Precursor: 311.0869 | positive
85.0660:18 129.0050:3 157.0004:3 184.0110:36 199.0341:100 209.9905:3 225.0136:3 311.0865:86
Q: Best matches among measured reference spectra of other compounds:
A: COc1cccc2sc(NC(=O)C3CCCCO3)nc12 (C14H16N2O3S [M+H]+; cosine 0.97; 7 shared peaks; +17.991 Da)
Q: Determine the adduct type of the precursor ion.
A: [M+H]+
Q: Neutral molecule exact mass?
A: 310.0787
Q: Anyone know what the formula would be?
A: C14H15FN2O3S
Q: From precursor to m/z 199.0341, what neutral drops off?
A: C6H8O2
Q: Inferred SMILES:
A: COc1cc(F)cc2sc(NC(=O)C3CCCCO3)nc12
Q: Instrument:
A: Bruker timsTOF Pro 2
Q: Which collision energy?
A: 20/40/60 eV combined
Q: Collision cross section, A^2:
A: 170.0
